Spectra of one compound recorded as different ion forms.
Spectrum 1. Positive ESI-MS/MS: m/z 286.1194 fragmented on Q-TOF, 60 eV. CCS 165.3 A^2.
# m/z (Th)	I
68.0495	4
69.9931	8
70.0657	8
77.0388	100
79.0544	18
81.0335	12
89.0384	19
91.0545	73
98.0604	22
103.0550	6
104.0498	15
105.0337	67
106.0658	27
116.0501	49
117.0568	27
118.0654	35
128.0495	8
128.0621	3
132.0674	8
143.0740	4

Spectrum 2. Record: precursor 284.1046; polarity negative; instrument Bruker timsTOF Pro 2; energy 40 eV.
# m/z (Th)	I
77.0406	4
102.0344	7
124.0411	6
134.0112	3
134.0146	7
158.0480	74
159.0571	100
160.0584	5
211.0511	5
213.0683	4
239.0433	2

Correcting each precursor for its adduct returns 285.1121 from 286.1194 as [M+H]+; 285.1119 from 284.1046 as [M-H]-.
Assigned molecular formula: C15H15N3O3
Annotated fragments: from the [M+H]+ precursor, 118.0654 C8H8N+; 116.0501 C8H6N+; 98.0604 C5H8NO+; 79.0544 C6H7+; 77.0388 C6H5+
Annotated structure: NC(=O)C1CCC1C(=O)Nc1cc(-c2ccccc2)on1
